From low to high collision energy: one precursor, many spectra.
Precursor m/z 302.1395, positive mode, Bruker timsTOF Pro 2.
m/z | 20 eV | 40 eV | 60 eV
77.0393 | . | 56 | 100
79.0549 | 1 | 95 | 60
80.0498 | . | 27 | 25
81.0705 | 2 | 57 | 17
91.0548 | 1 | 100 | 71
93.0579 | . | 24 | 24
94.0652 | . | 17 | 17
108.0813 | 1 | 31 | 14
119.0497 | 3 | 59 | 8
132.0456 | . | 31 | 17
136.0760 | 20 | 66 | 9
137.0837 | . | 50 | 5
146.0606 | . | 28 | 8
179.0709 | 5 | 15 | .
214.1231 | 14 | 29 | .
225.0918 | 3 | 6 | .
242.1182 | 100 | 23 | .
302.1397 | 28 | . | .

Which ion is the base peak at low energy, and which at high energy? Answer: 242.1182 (C15H16NO2+) and 77.0393 (C6H5+), respectively.
{"adduct": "[M+H]+", "fragments": "242.1182 C15H16NO2+; 214.1231 C14H16NO+; 179.0709 C10H11O3+; 146.0606 C9H8NO+; 137.0837 C8H11NO+; 136.0760 C8H10NO+; 132.0456 C8H6NO+; 119.0497 C8H7O+", "formula": "C17H19NO4", "smiles": "COC(=O)Cc1ccc(OCc2noc3c2CCCC3)cc1"}
